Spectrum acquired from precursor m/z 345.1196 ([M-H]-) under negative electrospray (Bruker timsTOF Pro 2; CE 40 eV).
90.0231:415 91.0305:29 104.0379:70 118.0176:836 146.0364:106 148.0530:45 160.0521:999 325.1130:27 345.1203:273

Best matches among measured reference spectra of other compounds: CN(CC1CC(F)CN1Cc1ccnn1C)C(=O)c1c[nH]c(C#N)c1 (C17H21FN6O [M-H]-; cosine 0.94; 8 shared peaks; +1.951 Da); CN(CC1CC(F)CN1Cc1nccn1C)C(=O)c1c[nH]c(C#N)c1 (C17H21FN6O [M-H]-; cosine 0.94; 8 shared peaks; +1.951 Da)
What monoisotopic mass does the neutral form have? 346.1264
Give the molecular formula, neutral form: C17H19FN4OS
Groups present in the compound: amide; tertiary amine; nitrile; pyrrolidine; thiophene
Putative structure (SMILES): CN(CC1CC(F)CN1Cc1cccs1)C(=O)c1c[nH]c(C#N)c1
